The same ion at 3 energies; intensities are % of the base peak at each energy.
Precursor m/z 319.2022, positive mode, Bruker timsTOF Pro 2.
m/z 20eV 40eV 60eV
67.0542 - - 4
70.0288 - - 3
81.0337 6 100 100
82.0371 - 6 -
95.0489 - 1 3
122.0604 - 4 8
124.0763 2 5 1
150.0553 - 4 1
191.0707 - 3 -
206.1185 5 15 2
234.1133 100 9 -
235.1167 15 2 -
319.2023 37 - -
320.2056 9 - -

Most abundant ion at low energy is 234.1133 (C13H16NO3+); at high energy it is 81.0337 (C5H5O+).
Question: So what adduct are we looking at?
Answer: [M+H]+
Question: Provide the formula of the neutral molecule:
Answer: C18H26N2O3
Question: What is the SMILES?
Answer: O=C(c1ccc(CN2CCCCC2)o1)N1CCOC2CCCC21
